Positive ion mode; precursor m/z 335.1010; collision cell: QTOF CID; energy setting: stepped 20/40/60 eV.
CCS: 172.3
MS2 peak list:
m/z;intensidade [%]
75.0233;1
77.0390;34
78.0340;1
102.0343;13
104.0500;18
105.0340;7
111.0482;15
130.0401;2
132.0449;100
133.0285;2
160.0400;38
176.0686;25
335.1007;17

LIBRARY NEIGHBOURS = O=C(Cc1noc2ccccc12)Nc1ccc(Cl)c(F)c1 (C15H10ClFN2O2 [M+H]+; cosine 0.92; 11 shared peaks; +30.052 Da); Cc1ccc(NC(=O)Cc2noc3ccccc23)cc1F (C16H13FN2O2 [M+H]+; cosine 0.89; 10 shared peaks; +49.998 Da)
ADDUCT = [M+H]+
CANDIDATE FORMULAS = C17H13F3N2O2 (+2.4 ppm), C9H17F3N4O4S (+4.4 ppm), C10H23ClN2O6S (-8.4 ppm); 92 CHNOPSFCl formulas within 10 ppm
FORMULA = C17H13F3N2O2
PRECURSOR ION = C17H14F3N2O2+
DIAGNOSTIC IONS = 77.0390 = phenyl
SMILES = O=C(Cc1noc2ccccc12)N(CC(F)F)c1ccc(F)cc1
